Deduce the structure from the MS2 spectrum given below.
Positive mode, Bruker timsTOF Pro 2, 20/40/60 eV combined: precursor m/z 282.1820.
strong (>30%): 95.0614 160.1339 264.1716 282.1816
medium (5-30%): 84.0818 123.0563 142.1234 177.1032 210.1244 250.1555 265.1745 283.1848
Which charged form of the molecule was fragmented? [M+H]+
Neutral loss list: H2O (water) to 264.1716
Molecular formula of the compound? C14H23N3O3
Groups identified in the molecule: amide, methoxy, morpholine, pyrazole
Structure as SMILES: COCC1CN(C(=O)Cc2cc(C)[nH]n2)CC(C)(C)O1
